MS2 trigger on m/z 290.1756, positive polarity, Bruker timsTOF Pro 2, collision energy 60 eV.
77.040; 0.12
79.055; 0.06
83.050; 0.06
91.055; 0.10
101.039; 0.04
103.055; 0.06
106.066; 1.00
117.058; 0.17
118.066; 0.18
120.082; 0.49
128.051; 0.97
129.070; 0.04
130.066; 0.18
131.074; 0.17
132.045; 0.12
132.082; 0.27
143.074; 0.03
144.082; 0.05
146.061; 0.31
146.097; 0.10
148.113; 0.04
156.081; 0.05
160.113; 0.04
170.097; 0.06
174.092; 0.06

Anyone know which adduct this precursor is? [M+H]+
Assigned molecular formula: C17H23NO3
Exercise: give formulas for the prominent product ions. 128.051 C9H6N+, 120.082 C8H10N+, 106.066 C7H8N+
Structure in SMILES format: COC(=O)CCCCC(=O)N1CCC(C)c2ccccc21
